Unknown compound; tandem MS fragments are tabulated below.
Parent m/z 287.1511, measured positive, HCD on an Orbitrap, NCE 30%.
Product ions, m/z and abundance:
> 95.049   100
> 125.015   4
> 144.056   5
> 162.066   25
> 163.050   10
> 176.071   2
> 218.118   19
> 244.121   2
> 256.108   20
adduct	[M+H]+
fragments	256.108 C14H14N3O2+; 162.066 C8H8N3O+; 144.056 C8H6N3+; 95.049 C6H7O+
neutral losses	CH5N (methylamine) to 256.108
formula	C15H18N4O2
rdbe	9
groups	amide; pyridine
smiles	CNC(=O)C1CCCC1NC(=O)c1ccc2[nH]ccc2n1
